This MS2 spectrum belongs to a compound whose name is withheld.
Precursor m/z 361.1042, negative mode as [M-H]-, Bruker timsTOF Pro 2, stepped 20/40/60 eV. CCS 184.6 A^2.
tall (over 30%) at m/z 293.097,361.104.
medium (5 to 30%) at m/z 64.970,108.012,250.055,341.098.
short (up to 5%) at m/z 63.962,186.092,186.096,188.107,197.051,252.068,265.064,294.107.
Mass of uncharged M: 362.1112
Composition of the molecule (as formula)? C15H20F2N2O4S
How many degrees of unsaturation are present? 6
Structural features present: amide, sulfonamide, benzene ring, pyrrolidine
Structure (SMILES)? CCNS(=O)(=O)c1ccc(C)c(C(=O)N2CCC(OC(F)F)C2)c1
